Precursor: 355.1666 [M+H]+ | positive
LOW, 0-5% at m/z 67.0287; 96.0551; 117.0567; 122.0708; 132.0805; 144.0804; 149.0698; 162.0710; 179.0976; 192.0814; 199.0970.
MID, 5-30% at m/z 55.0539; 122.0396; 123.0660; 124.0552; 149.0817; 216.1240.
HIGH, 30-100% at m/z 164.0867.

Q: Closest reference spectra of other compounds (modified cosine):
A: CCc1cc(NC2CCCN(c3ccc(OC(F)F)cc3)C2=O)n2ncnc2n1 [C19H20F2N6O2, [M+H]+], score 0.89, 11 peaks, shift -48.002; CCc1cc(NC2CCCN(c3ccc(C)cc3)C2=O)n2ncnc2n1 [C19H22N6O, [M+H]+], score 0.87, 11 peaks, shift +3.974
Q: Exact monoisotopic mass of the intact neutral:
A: 354.1604
Q: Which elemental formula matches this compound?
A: C18H19FN6O
Q: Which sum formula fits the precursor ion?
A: C18H20FN6O+
Q: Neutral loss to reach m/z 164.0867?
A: C8H9N5O
Q: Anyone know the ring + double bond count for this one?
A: 12
Q: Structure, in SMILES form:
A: CCc1cc(NC2CCCN(c3ccccc3F)C2=O)n2ncnc2n1
Q: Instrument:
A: Orbitrap ID-X
Q: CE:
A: NCE 60
